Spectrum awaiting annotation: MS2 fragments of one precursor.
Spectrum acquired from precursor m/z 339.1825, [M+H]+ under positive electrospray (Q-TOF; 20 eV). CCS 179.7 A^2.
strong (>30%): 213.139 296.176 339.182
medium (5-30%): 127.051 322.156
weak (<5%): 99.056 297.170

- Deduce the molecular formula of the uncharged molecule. C19H22N4O2
- Substructures: amide, urea, benzene ring, pyridine, piperidine
- Resolved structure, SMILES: NC(=O)NC1(C(=O)N2CCC(c3ccnc4ccccc34)CC2)CC1
